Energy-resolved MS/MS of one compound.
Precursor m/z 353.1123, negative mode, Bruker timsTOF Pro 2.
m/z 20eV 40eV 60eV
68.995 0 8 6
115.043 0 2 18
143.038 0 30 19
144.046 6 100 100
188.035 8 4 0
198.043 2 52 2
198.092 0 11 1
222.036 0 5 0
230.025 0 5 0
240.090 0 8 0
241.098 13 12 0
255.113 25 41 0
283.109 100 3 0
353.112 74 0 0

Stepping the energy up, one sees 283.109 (C16H15N2O3-) lose its lead to 144.046 (C9H6NO-).
{"adduct": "[M-H]-", "formula": "C17H17F3N2O3", "name": "3-[2,2-dimethyl-6-(trifluoromethyl)morpholine-4-carbonyl]-1,2-dihydroisoquinolin-1-one", "smiles": "O=c1[nH]c(C(=O)N2CC(C(F)(F)F)OC(C)(C)C2)cc2ccccc12"}
